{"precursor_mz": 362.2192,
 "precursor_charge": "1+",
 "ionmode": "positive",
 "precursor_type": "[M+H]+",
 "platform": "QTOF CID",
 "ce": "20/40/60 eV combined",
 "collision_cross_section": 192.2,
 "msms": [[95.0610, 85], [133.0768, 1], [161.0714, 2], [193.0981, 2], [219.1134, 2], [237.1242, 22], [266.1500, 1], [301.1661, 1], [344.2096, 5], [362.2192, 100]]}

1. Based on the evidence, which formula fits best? C18H27N5O3
2. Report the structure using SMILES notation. COCCn1nc2c(c1C(=O)N(C)Cc1cncn1C)CC(C)OC2C
